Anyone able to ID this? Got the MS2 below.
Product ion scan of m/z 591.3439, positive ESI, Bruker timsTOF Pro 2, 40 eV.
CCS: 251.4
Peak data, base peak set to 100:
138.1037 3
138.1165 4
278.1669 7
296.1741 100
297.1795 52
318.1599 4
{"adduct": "[2M+H]+", "formula": "C18H21N3O", "smiles": "Cc1c(C2CC2)n[nH]c1NC(=O)C1(Cc2ccccc2)CC1"}
